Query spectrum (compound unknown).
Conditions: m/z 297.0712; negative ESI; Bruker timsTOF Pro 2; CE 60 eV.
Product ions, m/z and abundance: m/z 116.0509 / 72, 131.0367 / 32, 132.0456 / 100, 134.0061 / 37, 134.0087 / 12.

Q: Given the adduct [M-H]-, what is the neutral mass? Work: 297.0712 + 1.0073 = 298.0785 Da.
Elemental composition C13H15FN2O3S (-0.9 ppm, RDBE 7), picked from 50 formulas within 10 ppm.
Assign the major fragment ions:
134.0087 C4H5FNOS-, loss of C9H9NO2
134.0061 C7H4NS-, loss of C6H10FNO3
116.0509 C8H6N-, loss of C5H8FNO3S
Proposed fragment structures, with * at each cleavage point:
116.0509 *c1cc(C#N)ccc1C
Solution: 3-{[(2S,4S)-4-fluoro-2-(hydroxymethyl)pyrrolidin-1-yl]sulfonyl}-4-methylbenzonitrile (C13H15FN2O3S), SMILES Cc1ccc(C#N)cc1S(=O)(=O)N1CC(F)CC1CO.
FYI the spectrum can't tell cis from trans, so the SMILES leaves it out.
